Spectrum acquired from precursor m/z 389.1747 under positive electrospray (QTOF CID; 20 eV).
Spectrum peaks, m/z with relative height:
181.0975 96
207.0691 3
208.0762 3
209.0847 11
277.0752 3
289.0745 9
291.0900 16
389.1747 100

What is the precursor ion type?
[M+H]+
Computed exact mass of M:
388.1666
Calculated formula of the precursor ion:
C20H26ClN4O2+
For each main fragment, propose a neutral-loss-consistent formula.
291.0900 C15H16ClN2O2+; 289.0745 C15H14ClN2O2+; 209.0847 C11H14ClN2+; 208.0762 C14H10NO+; 181.0975 C9H13N2O2+
Ion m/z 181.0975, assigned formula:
C9H13N2O2+
Identify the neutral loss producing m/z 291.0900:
C5H10N2
Formula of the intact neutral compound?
C20H25ClN4O2
What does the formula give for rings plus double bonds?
10
Substructure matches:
amide, aniline nitrogen, benzene ring, aryl chloride
Structure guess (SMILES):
CC(C)(C)c1noc(CCC(=O)N2CCN(C3CC3)c3ccc(Cl)cc32)n1
